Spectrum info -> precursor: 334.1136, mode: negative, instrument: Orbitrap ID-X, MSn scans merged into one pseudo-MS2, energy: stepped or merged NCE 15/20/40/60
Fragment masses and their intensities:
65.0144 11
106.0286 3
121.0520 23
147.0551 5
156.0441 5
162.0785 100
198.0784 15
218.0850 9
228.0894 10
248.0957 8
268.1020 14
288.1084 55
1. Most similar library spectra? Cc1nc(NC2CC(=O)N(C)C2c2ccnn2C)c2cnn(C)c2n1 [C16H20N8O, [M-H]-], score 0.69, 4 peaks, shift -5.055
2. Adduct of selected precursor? [M+HCOO]-
3. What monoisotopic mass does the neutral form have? 289.1150
4. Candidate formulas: C7H20ClN5O5 (+0.3 ppm), C11H14F3N5O (+1.2 ppm), C13H20FNO3S (+2.1 ppm), C12H19NO7 (-2.6 ppm), C9H19F3N3O2P (-4.5 ppm); 11 CHNOPSFCl formulas within 5 ppm
5. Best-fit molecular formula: C11H14F3N5O
6. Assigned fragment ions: 288.1084 C11H13F3N5O-; 268.1020 C11H12F2N5O-; 162.0785 C7H8N5-
7. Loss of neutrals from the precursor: CH2O2 (formic acid from the adduct) to 288.1084
8. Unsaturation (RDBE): 6
9. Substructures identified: alcohol, pyrazole, pyrimidine, trifluoromethyl
10. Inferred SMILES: Cc1nc(NC(CO)CC(F)(F)F)c2cnn(C)c2n1
